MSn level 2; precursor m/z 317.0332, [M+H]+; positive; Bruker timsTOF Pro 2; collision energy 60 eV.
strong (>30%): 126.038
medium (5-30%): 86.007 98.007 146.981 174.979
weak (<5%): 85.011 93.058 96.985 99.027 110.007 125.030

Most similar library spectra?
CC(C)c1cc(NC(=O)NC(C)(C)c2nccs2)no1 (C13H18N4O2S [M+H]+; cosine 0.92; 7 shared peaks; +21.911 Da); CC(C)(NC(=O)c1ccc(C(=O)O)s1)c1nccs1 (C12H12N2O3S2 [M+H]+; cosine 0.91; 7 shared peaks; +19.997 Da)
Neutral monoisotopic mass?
316.0249
Formulas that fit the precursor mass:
C13H11ClF2N2OS (+3.3 ppm), C13H14ClFN2S2 (-3.7 ppm), C8H11F2N2O7P (-4.0 ppm); 90 CHNOPSFCl formulas within 10 ppm
MolecularFormula:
C13H11ClF2N2OS
Key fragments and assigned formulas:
146.981 C6H2ClF2+; 126.038 C6H8NS+
Count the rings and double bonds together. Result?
8
Proposed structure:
CC(C)(NC(=O)c1ccc(F)c(Cl)c1F)c1nccs1
